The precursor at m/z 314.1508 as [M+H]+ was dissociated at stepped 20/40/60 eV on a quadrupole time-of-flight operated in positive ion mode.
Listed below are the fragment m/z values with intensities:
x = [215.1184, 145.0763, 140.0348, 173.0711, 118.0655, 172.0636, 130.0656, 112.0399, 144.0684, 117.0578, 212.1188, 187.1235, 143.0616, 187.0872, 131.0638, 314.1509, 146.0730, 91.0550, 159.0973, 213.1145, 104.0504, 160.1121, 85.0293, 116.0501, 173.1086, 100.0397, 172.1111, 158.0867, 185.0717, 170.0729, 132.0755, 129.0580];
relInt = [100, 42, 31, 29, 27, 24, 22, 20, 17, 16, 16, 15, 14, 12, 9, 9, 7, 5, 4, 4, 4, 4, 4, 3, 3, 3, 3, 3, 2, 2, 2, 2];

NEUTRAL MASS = 313.1426
PRECURSOR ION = C17H20N3O3+
FORMULA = C17H19N3O3
NAME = 2-[(5-methyl-1,2-oxazol-3-yl)oxy]-N-(1-propyl-1H-indol-5-yl)acetamide
SMILES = c12ccc(NC(=O)COc3cc(C)on3)cc1ccn2CCC
